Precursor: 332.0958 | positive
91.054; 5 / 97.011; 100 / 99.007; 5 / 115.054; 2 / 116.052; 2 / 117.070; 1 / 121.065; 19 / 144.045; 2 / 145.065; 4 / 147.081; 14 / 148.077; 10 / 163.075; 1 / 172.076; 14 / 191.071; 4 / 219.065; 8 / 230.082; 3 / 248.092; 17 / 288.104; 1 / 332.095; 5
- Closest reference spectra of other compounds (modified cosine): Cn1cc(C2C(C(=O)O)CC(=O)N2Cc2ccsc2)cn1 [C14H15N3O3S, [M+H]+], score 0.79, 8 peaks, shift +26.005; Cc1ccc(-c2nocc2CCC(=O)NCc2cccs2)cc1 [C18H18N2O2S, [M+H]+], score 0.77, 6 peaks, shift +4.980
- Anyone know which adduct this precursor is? [M+H]+
- Monoisotopic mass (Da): 331.0878
- State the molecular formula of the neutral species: C17H17NO4S
- Structural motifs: carboxylic acid; lactam; methoxy; benzene ring; thiophene
- Resolved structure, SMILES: COc1ccc(C2C(C(=O)O)CC(=O)N2Cc2ccsc2)cc1
- Instrument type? Bruker timsTOF Pro 2
- Which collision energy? stepped 20/40/60 eV
- CCS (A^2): 174.7
